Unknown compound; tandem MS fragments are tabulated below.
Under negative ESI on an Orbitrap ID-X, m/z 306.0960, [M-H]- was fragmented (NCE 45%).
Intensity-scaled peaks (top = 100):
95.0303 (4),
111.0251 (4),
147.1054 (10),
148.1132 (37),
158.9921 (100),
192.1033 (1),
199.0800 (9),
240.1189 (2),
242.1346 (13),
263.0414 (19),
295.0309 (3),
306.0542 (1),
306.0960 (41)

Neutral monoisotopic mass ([M-H]-): 306.0960 + 1.0073 = 307.1033 Da
21 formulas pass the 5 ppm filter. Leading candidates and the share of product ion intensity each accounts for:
C11H19ClFN5S -0.3 ppm, 87%
C16H18FNO2S -3.1 ppm, 89%
C9H18N5O5P -4.2 ppm, 84%
C10H18ClN5O4 -4.7 ppm, 84%
Spectrum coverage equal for C16H18FNO2S and C11H19ClFN5S. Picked C16H18FNO2S, -3.1 ppm, RDBE 8.
Consistent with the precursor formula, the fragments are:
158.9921 C6H4FO2S-, loss of C10H13N
148.1132 C10H14N-, loss of C6H3FO2S
147.1054 C10H13N-, loss of C6H4FO2S
95.0303 C6H4F-, loss of C10H13NO2S
Observed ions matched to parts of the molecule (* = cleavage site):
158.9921 *S(=O)(=O)c1ccc(F)cc1
148.1132 *Nc1ccc(CCCC)cc1
147.1054 *Nc1ccc(CCCC)cc1
95.0303 *c1ccc(F)cc1
These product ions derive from CCCCc1ccc(NS(=O)(=O)c2ccc(F)cc2)cc1, molecular formula C16H18FNO2S.
